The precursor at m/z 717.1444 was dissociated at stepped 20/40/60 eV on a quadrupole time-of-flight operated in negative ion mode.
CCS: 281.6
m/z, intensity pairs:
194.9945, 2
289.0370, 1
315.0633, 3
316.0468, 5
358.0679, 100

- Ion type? [2M-H]-
- What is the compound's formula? C14H13ClF3N5O
